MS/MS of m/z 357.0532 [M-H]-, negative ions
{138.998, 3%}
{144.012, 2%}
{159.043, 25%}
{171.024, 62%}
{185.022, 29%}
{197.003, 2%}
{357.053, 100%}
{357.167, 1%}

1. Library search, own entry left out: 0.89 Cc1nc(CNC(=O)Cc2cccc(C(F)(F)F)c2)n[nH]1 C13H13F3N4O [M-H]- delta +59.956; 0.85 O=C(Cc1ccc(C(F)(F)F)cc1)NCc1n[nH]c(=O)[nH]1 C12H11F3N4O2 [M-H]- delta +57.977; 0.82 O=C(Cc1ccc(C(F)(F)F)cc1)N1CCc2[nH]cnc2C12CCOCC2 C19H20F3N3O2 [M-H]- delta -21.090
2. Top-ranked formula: C15H13F3N2O3S
3. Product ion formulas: 185.022 C9H4F3O-, 171.024 C6H7N2O2S-, 159.043 C8H6F3-
4. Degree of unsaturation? 9
5. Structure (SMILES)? FC(F)(F)c1cccc(CC(=O)Nc2nc(CC(=O)OC)cs2)c1
6. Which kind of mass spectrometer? Bruker timsTOF Pro 2
7. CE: 20 eV
8. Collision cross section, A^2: 184.5
